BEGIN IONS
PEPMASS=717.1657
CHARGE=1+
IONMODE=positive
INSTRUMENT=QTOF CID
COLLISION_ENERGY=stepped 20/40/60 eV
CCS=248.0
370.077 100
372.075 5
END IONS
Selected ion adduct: [2M+Na]+. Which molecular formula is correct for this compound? C15H17N5OS2. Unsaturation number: 10.
